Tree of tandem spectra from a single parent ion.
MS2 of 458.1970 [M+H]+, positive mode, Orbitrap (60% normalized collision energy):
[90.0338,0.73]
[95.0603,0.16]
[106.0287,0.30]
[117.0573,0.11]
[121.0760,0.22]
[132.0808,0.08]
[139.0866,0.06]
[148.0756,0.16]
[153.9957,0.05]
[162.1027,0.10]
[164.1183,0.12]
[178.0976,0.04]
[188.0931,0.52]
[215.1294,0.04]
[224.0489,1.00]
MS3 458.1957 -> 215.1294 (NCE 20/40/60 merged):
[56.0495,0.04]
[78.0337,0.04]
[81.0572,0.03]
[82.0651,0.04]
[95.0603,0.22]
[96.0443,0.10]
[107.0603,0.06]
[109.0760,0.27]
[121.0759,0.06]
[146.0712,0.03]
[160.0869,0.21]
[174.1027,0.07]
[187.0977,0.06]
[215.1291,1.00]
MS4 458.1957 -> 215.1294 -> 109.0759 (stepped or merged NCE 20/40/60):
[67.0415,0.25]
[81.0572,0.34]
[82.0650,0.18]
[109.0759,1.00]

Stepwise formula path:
C21H28N7O3S+ -(C9H13N3O3S)-> C12H15N4+ -(C6H6N2)-> C6H9N2+
Formula: C21H27N7O3S
Smiles: CC(C)n1nnc2cc(S(=O)(=O)N(C)CC(=O)N3CCN(c4ccccn4)CC3)ccc21
